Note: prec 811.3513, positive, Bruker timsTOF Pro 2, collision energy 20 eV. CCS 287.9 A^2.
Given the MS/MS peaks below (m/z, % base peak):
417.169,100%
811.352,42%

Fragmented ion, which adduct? [2M+Na]+. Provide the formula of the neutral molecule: C22H23FN4O2. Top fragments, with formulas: 417.169 C22H23FN4NaO2+.
